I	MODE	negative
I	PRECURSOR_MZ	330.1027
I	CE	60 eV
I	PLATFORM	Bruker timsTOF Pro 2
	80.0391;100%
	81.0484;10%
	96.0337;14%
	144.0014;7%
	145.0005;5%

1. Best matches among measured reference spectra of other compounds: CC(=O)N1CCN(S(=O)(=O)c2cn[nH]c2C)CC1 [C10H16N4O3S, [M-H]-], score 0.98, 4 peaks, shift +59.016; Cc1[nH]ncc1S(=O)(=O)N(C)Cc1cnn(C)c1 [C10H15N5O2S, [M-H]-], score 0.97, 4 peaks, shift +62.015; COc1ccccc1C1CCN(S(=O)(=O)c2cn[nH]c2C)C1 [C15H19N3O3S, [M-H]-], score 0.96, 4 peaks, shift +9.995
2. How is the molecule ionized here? [M-H]-
3. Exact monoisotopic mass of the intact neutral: 331.1103
4. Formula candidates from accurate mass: C15H17N5O2S (-1.0 ppm), C8H20ClFN7O2P (+3.4 ppm), C13H22N3O3PS (-6.0 ppm), C14H22ClN3O2S (-6.5 ppm), C10H23ClFN5S2 (+9.8 ppm); 57 CHNOPSFCl formulas within 10 ppm
5. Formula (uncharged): C15H17N5O2S
6. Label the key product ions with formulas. 80.0391 C4H4N2-
7. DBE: 10
8. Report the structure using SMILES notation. Cc1[nH]ncc1S(=O)(=O)N(C)Cc1cnn(-c2ccccc2)c1
